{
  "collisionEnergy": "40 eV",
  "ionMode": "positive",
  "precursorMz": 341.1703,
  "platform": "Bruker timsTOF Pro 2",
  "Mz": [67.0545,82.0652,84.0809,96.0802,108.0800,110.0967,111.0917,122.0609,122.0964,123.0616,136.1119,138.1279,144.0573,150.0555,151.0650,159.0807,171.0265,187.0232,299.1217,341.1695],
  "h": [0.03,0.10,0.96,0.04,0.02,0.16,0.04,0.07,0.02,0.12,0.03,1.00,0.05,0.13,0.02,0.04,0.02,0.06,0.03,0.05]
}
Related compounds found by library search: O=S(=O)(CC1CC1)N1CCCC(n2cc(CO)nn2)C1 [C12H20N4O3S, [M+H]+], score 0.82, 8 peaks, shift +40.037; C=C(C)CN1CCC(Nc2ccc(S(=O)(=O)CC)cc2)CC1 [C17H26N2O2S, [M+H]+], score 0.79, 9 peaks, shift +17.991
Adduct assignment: [M+H]+
Q: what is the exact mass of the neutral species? 340.1621
Neutral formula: C17H25FN2O2S
Peak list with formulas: 138.1279 C9H16N+; 123.0616 C8H8F+; 110.0967 C7H12N+; 84.0809 C5H10N+; 82.0652 C5H8N+
Functional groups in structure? tertiary amine, sulfonamide, benzene ring, piperidine, aryl fluoride
Structure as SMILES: Cc1cc(S(=O)(=O)NC2CCN(CC3CC3)CC2)cc(C)c1F
